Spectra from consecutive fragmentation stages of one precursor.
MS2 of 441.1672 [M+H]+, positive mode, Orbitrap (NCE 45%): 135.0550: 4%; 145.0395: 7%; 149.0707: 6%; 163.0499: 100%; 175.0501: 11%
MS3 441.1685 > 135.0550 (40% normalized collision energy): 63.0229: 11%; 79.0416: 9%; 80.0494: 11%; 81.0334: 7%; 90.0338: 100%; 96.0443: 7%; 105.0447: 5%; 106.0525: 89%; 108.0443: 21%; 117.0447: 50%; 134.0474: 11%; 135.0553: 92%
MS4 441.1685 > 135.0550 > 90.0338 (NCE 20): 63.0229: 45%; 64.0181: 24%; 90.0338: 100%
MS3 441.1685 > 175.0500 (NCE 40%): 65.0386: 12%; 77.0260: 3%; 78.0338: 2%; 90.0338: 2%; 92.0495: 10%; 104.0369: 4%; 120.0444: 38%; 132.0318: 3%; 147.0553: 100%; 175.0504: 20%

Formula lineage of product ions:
C24H21N6O3+ -(C17H14N4O2)-> C7H7N2O+ -(CH3NO)-> C6H4N+
C24H21N6O3+ -(C15H14N4O)-> C9H7N2O2+
Formula: C24H20N6O3
Smiles: COc1ccn2c(C(=O)Nc3ccc(NC(=O)c4cc5ccccn5n4)cc3C)cnc2c1
